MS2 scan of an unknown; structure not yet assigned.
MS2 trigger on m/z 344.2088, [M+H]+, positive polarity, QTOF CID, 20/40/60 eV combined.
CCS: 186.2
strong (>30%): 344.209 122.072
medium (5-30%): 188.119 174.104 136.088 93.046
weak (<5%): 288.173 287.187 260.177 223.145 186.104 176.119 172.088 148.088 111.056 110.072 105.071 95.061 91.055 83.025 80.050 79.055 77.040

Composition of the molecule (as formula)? C18H25N5O2
Structural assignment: C1COC(C2CCN(c3nccc(C)n3)CC2)C(c2nc(C)no2)C1
Proposed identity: rac-4-methyl-2-{4-[(2R,3S)-3-(3-methyl-1,2,4-oxadiazol-5-yl)oxan-2-yl]piperidin-1-yl}pyrimidine
